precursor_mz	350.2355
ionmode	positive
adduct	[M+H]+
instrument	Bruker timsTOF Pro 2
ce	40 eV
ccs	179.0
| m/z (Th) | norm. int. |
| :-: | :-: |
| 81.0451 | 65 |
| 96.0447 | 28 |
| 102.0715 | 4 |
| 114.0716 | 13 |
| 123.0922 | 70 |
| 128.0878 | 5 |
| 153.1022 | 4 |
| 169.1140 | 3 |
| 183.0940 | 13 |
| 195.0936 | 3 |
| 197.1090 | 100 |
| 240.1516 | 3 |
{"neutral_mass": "349.2278", "candidate_formulas": "C18H28FN5O (+1.2 ppm), C18H36FNS2 (+2.6 ppm), C13H28F5N5 (+5.0 ppm), C19H37Cl2N (-6.0 ppm), C20H31NO4 (+8.3 ppm); 16 CHNOPSFCl formulas within 10 ppm", "formula": "C18H28FN5O", "smiles": "Cc1cc(CN2CC(F)CC2CN(C)Cc2nccn2C(C)C)on1"}
